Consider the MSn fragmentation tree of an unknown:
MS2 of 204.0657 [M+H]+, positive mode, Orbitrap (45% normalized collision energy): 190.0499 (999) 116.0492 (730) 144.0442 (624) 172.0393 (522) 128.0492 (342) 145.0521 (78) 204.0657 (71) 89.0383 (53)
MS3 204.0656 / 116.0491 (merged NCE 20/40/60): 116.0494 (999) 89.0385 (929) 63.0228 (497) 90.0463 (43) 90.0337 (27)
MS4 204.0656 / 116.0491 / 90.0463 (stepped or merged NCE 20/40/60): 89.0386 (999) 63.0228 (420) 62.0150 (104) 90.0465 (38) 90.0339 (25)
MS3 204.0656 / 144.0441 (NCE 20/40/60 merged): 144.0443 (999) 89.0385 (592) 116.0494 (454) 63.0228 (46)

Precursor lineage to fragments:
C11H10NO3+, minus C3H4O3 gives C8H6N+, minus CN gives C7H6+
C11H10NO3+, minus C2H4O2 gives C9H6NO+
- What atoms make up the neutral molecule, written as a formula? C11H9NO3
- Structural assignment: COc1c(C(=O)O)cnc2ccccc12
